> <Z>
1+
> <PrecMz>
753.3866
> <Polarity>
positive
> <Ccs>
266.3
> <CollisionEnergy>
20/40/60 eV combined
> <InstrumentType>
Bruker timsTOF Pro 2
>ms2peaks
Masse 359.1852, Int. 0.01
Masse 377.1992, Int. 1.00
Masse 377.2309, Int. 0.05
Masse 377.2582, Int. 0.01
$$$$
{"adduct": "[2M+H]+", "neutral_mass": "376.1899", "formula": "C22H24N4O2", "name": "N-[2-(oxolan-2-yl)-1H-1,3-benzodiazol-5-yl]-1-(pyridin-3-yl)cyclopentane-1-carboxamide", "smiles": "O=C(Nc1ccc2[nH]c(C3CCCO3)nc2c1)C1(c2cccnc2)CCCC1"}
